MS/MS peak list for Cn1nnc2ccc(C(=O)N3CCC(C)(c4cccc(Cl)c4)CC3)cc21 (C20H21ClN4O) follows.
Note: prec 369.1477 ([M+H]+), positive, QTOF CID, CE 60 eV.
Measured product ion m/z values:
77.0388:22 78.0341:5 79.0546:10 104.0501:18 106.0654:8 115.0544:4 116.0618:6 125.0166:4 129.0699:4 130.0786:5 133.0640:100 147.0802:5 160.0509:5 162.0678:20 189.0780:6
